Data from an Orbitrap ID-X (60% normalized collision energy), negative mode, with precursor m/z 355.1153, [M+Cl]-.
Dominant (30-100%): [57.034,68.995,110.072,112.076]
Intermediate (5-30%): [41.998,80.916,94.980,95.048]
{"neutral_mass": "320.1460", "candidate_formulas": "C13H19F3N4O2 (-0.3 ppm), C8H20ClF3N8 (+2.3 ppm), C12H23F3O6 (+3.8 ppm), C18H24O3S (+4.0 ppm), C17H27Cl2F (-4.6 ppm); 18 CHNOPSFCl formulas within 5 ppm", "formula": "C13H19F3N4O2", "diagnostic_ions": "41.998 = cyanate", "smiles": "Cc1cc(NC(=O)N2CCCC(O)(C(F)(F)F)CC2)n(C)n1"}
